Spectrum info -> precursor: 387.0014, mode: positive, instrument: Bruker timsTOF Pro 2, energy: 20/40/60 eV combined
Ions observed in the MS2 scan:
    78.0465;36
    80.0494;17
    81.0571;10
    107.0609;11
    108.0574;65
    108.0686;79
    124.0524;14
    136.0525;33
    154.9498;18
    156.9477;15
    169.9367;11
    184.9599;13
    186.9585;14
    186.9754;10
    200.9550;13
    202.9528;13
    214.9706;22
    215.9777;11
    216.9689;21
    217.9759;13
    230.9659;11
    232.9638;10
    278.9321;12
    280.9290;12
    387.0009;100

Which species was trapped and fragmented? [M+H]+. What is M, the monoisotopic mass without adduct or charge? 385.9936. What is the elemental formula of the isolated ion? C14H16BrN2O4S+. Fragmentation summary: 214.9706 C8H8BrO2+, 154.9498 C6H4Br+, 136.0525 C8H8O2+, 108.0686 C6H8N2+, 108.0574 C7H8O+. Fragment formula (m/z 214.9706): C8H8BrO2+. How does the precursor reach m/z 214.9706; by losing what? C6H8N2O2S. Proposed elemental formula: C14H15BrN2O4S. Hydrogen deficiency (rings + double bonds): 8. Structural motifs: methoxy, aniline nitrogen, sulfonamide, benzene ring, pyridine, aryl bromide. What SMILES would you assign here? c1(C)cccnc1NS(=O)(=O)c1cc(OC)c(Br)cc1OC.
